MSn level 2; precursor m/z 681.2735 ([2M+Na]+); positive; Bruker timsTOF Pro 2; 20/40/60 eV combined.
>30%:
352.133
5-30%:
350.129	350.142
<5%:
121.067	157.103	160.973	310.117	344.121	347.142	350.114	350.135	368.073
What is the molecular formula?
C19H20FNO3
Suggested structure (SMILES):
COc1ccccc1CC(=O)N1CC(O)CC1c1ccc(F)cc1
